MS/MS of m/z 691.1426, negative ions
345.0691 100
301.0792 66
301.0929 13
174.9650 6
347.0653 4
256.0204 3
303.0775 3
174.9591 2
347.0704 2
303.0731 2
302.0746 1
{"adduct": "[2M-H]-", "neutral_mass": "346.0754", "formula": "C14H19ClN2O4S", "precursor_ion": "C28H37Cl2N4O8S2-", "smiles": "CN(C)C1CC(C(=O)O)CN(S(=O)(=O)c2cccc(Cl)c2)C1", "name": "1-(3-chlorobenzenesulfonyl)-5-(dimethylamino)piperidine-3-carboxylic acid", "instrument": "Bruker timsTOF Pro 2", "collision_energy": "stepped 20/40/60 eV", "ccs": "241.9"}
